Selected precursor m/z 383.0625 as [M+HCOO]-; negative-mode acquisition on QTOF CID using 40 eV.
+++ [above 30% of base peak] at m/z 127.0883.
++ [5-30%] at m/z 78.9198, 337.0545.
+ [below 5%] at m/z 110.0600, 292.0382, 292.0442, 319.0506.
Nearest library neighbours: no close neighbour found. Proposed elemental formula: C15H19BrN2O2. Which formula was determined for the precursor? C16H20BrN2O4-. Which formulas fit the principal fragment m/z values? 337.0545 C15H18BrN2O2-, 127.0883 C6H11N2O-, 78.9198 Br-. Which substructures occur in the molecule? amide; benzene ring; aryl bromide. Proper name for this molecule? 1-[3-(4-bromophenyl)propanamido]cyclopentane-1-carboxamide. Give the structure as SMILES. NC(=O)C1(NC(=O)CCc2ccc(Br)cc2)CCCC1.
